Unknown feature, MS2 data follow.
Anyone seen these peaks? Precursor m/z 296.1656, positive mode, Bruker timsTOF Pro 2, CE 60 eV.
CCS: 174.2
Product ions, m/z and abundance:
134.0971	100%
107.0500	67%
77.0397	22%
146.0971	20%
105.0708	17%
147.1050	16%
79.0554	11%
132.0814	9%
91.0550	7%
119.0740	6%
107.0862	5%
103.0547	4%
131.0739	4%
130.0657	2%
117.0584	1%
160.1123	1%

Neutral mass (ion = [M+H]+): 296.1656 - 1.0073 = 295.1583 Da.
Neutral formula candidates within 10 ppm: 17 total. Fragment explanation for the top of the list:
C16H22FNO3 -0.2 ppm, 100%
C19H21NO2 +3.7 ppm, 100%
C14H22ClN5 +6.6 ppm, 100%
C16H25NO2S -7.7 ppm, 100%
Both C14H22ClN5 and C19H21NO2 rationalize the MS/MS pattern to the same extent, and the correct formula is C19H21NO2 (+3.7 ppm, RDBE 10).
So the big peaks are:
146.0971 C10H12N+, loss of C9H10O2
134.0971 C9H12N+, loss of C10H10O2
107.0500 C7H7O+, loss of C12H15NO; hydroxybenzyl
105.0708 C8H9+, loss of C11H13NO2
77.0397 C6H5+, loss of C13H17NO2; phenyl
Annotated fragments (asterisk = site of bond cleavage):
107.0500 *Cc1ccc(O)cc1
105.0708 *c1cc(C)cc(C)c1*
77.0397 *c1ccc(*)cc1
Structure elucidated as C(=O)(Cc1ccc(O)cc1)N1CCCc2c(C)cc(C)cc21; its formula is C19H21NO2.
